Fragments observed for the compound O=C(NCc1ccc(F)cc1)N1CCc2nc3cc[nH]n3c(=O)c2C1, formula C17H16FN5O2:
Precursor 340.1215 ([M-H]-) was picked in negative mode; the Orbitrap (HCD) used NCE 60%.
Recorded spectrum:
s [over 30%]:
189.0782 [C9H9N4O-] / 160.0516 [C8H6N3O-]
m [5 to 30%]:
133.0771 [C8H9N2-] / 151.0876 / 147.0438 [C7H5N3O-] / 132.0454 [C8H6NO-]
w [up to 5%]:
162.0673 [C8H8N3O-] / 132.0567 [C7H6N3-] / 131.0614 [C8H7N2-] / 148.0515 [C7H6N3O-] / 131.0376 / 108.0454 / 174.0548 [C8H6N4O-] / 65.0143 [C3HN2-]
